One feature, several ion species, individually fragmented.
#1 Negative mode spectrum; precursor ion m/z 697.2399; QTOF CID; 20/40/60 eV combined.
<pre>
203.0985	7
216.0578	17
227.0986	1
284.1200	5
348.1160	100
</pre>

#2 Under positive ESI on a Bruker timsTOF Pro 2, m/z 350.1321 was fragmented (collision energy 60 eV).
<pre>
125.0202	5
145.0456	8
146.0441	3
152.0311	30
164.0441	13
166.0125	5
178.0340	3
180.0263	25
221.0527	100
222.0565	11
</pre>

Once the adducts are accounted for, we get 349.1236 from 697.2399 as [2M-H]-, 349.1248 from 350.1321 as [M+H]+.
{"formula": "C17H17F2N3O3", "smiles": "Cn1cc(C(=O)N2CCCC(C(=O)O)C2)c(-c2ccc(F)cc2F)n1", "name": "1-[3-(2,4-difluorophenyl)-1-methyl-1H-pyrazole-4-carbonyl]piperidine-3-carboxylic acid"}
